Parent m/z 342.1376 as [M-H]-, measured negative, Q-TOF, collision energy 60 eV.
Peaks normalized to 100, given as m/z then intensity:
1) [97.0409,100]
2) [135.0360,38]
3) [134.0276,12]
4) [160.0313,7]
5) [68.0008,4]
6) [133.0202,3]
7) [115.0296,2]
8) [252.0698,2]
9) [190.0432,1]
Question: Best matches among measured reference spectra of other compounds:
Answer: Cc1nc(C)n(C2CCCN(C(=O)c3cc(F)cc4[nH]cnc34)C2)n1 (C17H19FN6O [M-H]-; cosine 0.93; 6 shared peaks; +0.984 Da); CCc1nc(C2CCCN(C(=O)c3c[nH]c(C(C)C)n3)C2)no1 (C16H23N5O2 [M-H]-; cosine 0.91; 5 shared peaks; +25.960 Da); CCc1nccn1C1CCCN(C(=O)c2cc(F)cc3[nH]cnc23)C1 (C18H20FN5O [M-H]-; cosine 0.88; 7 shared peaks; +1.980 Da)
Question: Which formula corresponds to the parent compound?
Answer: C17H18FN5O2
Question: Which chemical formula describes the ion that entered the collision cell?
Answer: C17H17FN5O2-
Question: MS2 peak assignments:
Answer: 160.0313 C8H3FN3-; 135.0360 C7H4FN2-; 134.0276 C7H3FN2-; 133.0202 C7H2FN2-; 97.0409 C4H5N2O-; 68.0008 C2N2O-
Question: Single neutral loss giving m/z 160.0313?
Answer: C9H14N2O2
Question: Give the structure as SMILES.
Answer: CCc1nc(C2CCCCN2C(=O)c2cc(F)cc3[nH]cnc23)no1
